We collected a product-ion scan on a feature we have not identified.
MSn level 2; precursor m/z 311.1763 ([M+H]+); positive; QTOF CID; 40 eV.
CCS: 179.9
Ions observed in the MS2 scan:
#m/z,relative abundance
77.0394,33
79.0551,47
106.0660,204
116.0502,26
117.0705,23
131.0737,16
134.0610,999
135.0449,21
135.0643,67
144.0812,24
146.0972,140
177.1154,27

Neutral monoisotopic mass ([M+H]+): 311.1763 - 1.0073 = 310.1690 Da
Taking C19H22N2O2 from the 25 candidates at 10 ppm (+2.9 ppm error, RDBE 10).
Peak-by-peak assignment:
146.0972 C10H12N+, loss of C9H11NO2
134.0610 C8H8NO+, loss of C11H15NO
106.0660 C7H8N+, loss of C12H15NO2
79.0551 C6H7+, loss of C13H16N2O2
77.0394 C6H5+, loss of C13H18N2O2; phenyl
Suggested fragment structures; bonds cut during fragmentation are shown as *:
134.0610 *Cc1cccc(C(N)=O)c1
Candidate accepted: Cc1ccccc1C1CN(Cc2cccc(C(N)=O)c2)CCO1, C19H22N2O2.
